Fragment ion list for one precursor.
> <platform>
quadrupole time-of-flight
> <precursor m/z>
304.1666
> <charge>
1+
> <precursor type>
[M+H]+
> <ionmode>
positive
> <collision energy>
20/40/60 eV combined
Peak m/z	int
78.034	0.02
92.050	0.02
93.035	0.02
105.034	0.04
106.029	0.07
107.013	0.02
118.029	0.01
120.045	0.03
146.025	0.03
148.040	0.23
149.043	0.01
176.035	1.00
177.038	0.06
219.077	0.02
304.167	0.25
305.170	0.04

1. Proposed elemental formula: C16H21N3O3
2. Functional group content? amide, lactam, tertiary amine, benzene ring, piperazine
3. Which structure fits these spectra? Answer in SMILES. CCC1CN(C)CCN1C(=O)c1cccc2c1OCC(=O)N2
